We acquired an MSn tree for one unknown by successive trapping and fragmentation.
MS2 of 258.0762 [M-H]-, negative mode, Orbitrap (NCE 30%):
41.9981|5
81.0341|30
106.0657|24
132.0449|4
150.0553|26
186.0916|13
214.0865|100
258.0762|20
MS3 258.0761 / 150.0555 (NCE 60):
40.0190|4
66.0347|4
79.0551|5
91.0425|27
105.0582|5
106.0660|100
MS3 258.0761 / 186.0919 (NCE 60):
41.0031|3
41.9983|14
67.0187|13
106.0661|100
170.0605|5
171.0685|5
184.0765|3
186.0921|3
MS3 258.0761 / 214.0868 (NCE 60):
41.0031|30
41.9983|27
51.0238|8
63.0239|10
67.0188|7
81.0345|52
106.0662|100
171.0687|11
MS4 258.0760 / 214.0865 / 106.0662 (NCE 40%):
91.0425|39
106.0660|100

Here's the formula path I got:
C14H12NO4-, minus C6H4O2 gives C8H8NO2-
C14H12NO4-, minus C2O3 gives C12H12NO-
C14H12NO4-, minus CO2 gives C13H12NO2-, minus C6H4O2 gives C7H8N-
1. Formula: C14H13NO4
2. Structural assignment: Cc1cc(NC(=O)c2ccoc2C)ccc1C(=O)O
